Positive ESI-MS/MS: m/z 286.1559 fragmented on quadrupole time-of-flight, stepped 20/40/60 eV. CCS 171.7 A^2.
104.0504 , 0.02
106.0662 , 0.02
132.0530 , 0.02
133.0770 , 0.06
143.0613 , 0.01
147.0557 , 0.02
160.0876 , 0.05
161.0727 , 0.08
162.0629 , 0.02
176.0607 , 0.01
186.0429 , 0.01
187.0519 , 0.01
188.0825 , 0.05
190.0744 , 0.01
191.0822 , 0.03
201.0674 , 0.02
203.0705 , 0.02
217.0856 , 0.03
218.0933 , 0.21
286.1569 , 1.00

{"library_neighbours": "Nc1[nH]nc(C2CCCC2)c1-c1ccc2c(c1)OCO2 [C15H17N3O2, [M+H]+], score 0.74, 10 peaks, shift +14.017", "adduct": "[M+H]+", "formula": "C16H19N3O2", "groups": "benzene ring, pyrazole", "smiles": "Cn1[nH]c(C2CCCC2)c(-c2ccc3c(c2)OCO3)c1=N"}
